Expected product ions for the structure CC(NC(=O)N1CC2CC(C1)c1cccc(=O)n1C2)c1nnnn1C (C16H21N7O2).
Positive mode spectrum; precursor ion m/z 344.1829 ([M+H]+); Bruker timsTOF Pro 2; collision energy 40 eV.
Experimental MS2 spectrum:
217.0981	100	C12H13N2O2+
160.0766	34	C10H10NO+
189.1030	27	C11H13N2O+
174.0919	19	C11H12NO+
146.0609	15	C9H8NO+
260.1408	6	C14H18N3O2+
191.1187	6	C11H15N2O+
172.0762	6	C11H10NO+
158.0609	6	C10H8NO+
148.0764	4	C9H10NO+
133.0529	3
132.0453	3	C8H6NO+
188.0712	3	C11H10NO2+
154.0731	2	C5H8N5O+
